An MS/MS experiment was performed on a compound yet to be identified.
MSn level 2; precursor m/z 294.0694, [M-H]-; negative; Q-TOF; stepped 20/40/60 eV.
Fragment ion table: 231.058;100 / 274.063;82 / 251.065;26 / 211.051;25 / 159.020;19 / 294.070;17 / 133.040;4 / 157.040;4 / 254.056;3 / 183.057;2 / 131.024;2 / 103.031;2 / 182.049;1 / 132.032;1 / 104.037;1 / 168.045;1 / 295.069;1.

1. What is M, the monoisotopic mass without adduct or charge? 295.0768
2. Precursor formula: C13H10F2N3O3-
3. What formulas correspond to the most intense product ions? 274.063 C13H9FN3O3-; 251.065 C12H9F2N2O2-; 231.058 C12H8FN2O2-; 211.051 C12H7N2O2-; 159.020 C8H3N2O2-
4. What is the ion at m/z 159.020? C8H3N2O2-
5. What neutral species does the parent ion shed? FH (hydrogen fluoride) to 274.063, CHNO (isocyanic acid) to 251.065
6. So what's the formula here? C13H11F2N3O3
7. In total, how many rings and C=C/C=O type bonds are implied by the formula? 9
8. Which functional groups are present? amide, benzene ring
9. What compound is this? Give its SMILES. O=C(Nc1ccc2oc(C(N)=O)nc2c1)C1CC(F)(F)C1
